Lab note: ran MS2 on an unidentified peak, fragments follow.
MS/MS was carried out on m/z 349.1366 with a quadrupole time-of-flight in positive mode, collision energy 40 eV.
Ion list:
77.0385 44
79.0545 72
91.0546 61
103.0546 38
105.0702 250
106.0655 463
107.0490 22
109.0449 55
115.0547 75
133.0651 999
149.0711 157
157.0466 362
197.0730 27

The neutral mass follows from [M+H]+ as 349.1366 - 1.0073 = 348.1293 Da.
Filtering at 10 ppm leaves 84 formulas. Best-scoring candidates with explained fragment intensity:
C15H19F3N2O4 -1.1 ppm, 100%
C18H18F2N2O3 +2.2 ppm, 100%
C14H17FN8S +3.5 ppm, 100%
Fragment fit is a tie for C18H18F2N2O3 and C15H19F3N2O4. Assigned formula C18H18F2N2O3 (+2.2 ppm, RDBE 10).
Reading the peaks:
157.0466 C8H7F2O+, loss of C10H12N2O2
149.0711 C8H9N2O+, loss of C10H10F2O2
133.0651 C9H9O+, loss of C9H10F2N2O2
115.0547 C9H7+, loss of C9H12F2N2O3
109.0449 C7H6F+, loss of C11H13FN2O3
106.0655 C7H8N+, loss of C11H11F2NO3
105.0702 C8H9+, loss of C10H10F2N2O3
91.0546 C7H7+, loss of C11H12F2N2O3; benzyl/tropylium
79.0545 C6H7+, loss of C12H12F2N2O3
Parts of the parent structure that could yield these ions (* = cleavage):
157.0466 *Cc1cccc(OC(F)F)c1
149.0711 *NC(=O)NCc1cccc(*)c1
133.0651 *C1c2ccccc2CC1O
115.0547 *C1Cc2ccccc2C1*
Identified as c1ccc(OC(F)F)cc1CNC(=O)NC1c2ccccc2CC1O (molecular formula C18H18F2N2O3).
